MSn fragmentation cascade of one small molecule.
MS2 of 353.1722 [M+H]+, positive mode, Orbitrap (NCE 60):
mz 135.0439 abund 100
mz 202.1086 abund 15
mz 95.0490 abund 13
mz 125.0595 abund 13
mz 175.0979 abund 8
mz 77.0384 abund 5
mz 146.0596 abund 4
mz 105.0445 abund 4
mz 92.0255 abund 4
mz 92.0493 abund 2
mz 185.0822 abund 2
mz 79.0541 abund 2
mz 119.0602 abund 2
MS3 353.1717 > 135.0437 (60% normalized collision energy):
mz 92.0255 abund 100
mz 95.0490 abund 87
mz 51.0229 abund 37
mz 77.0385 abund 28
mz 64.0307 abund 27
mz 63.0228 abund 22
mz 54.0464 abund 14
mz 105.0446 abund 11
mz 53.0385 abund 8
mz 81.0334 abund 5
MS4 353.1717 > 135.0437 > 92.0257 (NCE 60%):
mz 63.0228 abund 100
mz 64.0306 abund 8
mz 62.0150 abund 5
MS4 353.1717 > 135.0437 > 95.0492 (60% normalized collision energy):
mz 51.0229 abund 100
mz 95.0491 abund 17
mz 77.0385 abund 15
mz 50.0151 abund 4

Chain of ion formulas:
C18H21N6O2+ -(C10H14N6)-> C8H7O2+ -(C2H3O)-> C6H4O+
C18H21N6O2+ -(C10H14N6)-> C8H7O2+ -(C2O)-> C6H7O+
1. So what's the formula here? C18H20N6O2
2. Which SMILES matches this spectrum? CCc1nc(C2CN(C(=O)c3ccc(OC)cc3)Cc3cn[nH]c32)n[nH]1
3. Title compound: 3-ethyl-5-[5-(4-methoxybenzoyl)-2H,4H,5H,6H,7H-pyrazolo[4,3-c]pyridin-7-yl]-4H-1,2,4-triazole
